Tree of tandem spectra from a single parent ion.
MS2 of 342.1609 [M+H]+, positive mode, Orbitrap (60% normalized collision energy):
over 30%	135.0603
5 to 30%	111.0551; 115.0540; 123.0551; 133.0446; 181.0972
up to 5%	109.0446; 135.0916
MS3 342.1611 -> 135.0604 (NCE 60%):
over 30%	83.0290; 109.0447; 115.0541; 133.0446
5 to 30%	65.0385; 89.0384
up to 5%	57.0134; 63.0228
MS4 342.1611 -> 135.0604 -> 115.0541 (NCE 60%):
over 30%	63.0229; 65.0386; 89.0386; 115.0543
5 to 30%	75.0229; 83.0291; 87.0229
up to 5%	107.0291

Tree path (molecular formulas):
C19H21FN3O2+ -(C10H13N3O2)-> C9H8F+ -(FH)-> C9H7+
- Chemical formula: C19H20FN3O2
- Structure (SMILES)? C1CC1(C(=O)N1CC(Cn2nc(C)ccc2=O)C1)c1ccc(F)cc1
